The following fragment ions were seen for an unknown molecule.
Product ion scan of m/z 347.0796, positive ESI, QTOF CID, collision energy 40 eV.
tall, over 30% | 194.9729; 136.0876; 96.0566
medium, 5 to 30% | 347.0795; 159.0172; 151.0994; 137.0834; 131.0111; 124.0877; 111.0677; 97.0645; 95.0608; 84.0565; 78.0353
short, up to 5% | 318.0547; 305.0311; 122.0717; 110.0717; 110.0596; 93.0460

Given [M+H]+, one obtains M = 347.0796 - 1.0073 = 346.0723 Da.
113 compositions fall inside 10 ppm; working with C13H13F3N4O2S (+3.4 ppm; RDBE 8).
Reading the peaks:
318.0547 C12H11F3N3O2S+, loss of CH3N
305.0311 C10H8F3N4O2S+, loss of C3H6
194.9729 C6H2F3O2S+, loss of C7H12N4
131.0111 C6H2F3+, loss of C7H12N4O2S
122.0717 C6H8N3+, loss of C7H6F3NO2S
110.0717 C5H8N3+, loss of C8H6F3NO2S
84.0565 C3H6N3+, loss of C10H8F3NO2S
Substructures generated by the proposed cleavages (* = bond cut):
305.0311 *n1c(C)nnc1CNS(=O)(=O)c1cc(F)c(F)c(F)c1
194.9729 *S(=O)(=O)c1cc(F)c(F)c(F)c1
131.0111 *c1cc(F)c(F)c(F)c1
122.0717 *c1nnc(C)n1C1CC1
Name: N-[(4-cyclopropyl-5-methyl-4H-1,2,4-triazol-3-yl)methyl]-3,4,5-trifluorobenzene-1-sulfonamide; Formula: C13H13F3N4O2S; SMILES: Cc1nnc(CNS(=O)(=O)c2cc(F)c(F)c(F)c2)n1C1CC1
